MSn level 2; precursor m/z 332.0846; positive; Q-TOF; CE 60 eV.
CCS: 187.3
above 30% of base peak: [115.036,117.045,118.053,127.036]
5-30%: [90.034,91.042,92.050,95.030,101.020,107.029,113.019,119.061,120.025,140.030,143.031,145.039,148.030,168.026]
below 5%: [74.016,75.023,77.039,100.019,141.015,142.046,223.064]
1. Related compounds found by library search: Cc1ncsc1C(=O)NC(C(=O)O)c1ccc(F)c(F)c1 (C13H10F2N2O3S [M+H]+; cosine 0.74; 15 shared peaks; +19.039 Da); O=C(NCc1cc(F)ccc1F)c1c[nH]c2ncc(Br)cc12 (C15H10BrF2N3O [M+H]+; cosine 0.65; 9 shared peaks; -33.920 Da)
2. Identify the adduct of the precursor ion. [M+H]+
3. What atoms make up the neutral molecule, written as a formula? C16H11F2N3O3
4. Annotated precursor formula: C16H12F2N3O3+
5. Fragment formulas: 127.036 C7H5F2+; 118.053 C7H6N2+; 117.045 C7H5N2+; 115.036 C6H5F2+; 95.030 C6H4F+
6. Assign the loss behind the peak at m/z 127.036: C9H7N3O3
7. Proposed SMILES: c1c(C(=O)NC(C(=O)O)c2cc(F)ccc2F)ccc2[nH]ncc12
